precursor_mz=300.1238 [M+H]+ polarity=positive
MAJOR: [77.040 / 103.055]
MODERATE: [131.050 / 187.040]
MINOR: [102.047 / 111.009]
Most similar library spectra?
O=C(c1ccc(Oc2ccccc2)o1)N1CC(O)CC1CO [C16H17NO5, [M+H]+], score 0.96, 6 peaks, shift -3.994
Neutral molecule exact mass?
299.1158
Suggest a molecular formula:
C17H17NO4
Calculated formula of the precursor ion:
C17H18NO4+
Motif-indicating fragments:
77.040 = phenyl
What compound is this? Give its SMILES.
C1CC12CN(C(=O)c1ccc(Oc3ccccc3)o1)CC2O
MS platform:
Bruker timsTOF Pro 2
CE:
60 eV
Collision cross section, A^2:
173.3
